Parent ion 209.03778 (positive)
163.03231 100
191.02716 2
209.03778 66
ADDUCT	[M+H]+
FORMULA	C9H8N2O2S
FRAGMENTS	163.03231 C8H7N2S+
NEUTRAL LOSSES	CH2O2 (formic acid (or H2O + CO)) to 163.03231
SMILES	O=C(O)CNc1nc2ccccc2s1
INSTRUMENT	Orbitrap ID-X
COLLISION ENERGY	NCE 20%
